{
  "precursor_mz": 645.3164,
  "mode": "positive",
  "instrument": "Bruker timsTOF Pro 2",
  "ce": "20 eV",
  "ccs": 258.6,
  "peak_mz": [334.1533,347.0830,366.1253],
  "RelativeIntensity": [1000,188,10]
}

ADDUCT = [2M+Na]+
FORMULA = C18H21N3O2
PRECURSOR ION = C36H42N6NaO4+
FRAGMENTS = 334.1533 C18H21N3NaO2+
